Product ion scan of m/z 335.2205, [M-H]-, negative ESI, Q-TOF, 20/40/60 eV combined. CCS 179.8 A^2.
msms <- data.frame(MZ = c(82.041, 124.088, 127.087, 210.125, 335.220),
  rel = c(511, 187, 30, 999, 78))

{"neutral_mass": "336.2274", "formula": "C16H28N6O2", "precursor_ion": "C16H27N6O2-", "fragments": "210.125 C10H16N3O2-, 124.088 C6H10N3-, 82.041 C3H4N3-", "smiles": "CC(C)n1nccc1NC(=O)NCCCN1CCC(C(N)=O)CC1"}
